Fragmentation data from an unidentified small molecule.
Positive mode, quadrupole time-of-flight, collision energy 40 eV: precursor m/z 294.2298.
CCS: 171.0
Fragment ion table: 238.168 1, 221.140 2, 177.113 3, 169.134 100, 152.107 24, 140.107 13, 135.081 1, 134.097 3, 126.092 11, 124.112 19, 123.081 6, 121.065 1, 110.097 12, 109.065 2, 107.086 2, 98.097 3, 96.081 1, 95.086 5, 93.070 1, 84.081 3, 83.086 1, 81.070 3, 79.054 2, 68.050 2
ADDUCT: [M+H]+
NEUTRAL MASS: 293.2216
PRECURSOR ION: C15H28N5O+
FRAGMENTS: 169.134 C9H17N2O+; 152.107 C9H14NO+; 140.107 C8H14NO+; 124.112 C8H14N+; 110.097 C7H12N+
FORMULA: C15H27N5O
RDBE: 5
GROUPS: amide, tertiary amine
SMILES: O=C(N)CC1CCCN(Cc2ncnn2C(C)(C)C)CC1
